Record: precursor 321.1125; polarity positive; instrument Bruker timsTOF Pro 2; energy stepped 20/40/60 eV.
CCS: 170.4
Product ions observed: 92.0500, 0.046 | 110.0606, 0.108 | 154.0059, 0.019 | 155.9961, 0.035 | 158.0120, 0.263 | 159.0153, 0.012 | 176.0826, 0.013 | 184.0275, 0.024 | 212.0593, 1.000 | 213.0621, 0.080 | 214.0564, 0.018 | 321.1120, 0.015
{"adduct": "[M+H]+", "precursor_ion": "C15H18ClN4O2+", "formula": "C15H17ClN4O2", "smiles": "Cc1cccc(OC2CCN(c3cn[nH]c(=O)c3Cl)CC2)n1", "name": "4-chloro-5-{4-[(6-methylpyridin-2-yl)oxy]piperidin-1-yl}-2,3-dihydropyridazin-3-one"}
